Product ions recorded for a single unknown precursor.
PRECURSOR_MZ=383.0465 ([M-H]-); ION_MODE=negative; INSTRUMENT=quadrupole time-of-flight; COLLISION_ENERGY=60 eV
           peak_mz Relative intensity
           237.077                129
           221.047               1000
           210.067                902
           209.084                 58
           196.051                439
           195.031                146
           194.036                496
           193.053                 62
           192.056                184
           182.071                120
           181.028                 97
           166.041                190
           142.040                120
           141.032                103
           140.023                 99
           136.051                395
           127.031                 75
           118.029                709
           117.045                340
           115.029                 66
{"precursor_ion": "C19H13Cl2N4O-", "formula": "C19H14Cl2N4O", "rdbe": "14", "smiles": "Cc1nn(-c2ccc(C#N)cc2)c(NC(=O)c2cc(Cl)cc(Cl)c2)c1C"}
